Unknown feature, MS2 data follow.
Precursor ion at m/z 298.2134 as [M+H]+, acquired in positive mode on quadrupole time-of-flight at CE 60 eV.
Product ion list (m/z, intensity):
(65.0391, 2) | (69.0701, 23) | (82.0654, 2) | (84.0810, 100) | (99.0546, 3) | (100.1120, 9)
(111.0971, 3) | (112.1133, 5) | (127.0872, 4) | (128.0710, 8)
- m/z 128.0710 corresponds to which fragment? C6H10NO2+
- What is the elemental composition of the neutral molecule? C15H27N3O3
- Identify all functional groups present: urea; carbamate; piperidine
- Top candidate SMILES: CCOC(=O)N1CCC(NC(=O)N(C)CC2CCC2)CC1
